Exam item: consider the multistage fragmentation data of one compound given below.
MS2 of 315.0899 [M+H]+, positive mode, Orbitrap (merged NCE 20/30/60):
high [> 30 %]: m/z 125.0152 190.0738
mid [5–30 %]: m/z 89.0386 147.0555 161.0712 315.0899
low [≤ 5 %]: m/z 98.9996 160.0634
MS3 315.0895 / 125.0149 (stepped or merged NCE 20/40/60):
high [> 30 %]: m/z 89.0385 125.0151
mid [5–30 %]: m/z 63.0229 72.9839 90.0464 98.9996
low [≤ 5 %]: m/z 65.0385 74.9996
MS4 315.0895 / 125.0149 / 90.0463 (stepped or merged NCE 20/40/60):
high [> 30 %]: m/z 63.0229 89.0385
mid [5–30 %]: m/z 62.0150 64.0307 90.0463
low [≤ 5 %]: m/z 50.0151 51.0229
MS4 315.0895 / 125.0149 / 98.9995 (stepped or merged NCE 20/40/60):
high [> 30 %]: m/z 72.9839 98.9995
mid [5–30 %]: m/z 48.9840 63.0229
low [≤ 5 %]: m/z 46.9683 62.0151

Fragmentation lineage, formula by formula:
C17H16ClN2O2+, minus C10H10N2O2 gives C7H6Cl+, minus Cl gives C7H6+
C17H16ClN2O2+, minus C10H10N2O2 gives C7H6Cl+, minus C2H2 gives C5H4Cl+
Question: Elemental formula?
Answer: C17H15ClN2O2
Question: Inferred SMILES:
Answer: COc1cc(N)c2nc(OCc3cccc(Cl)c3)ccc2c1
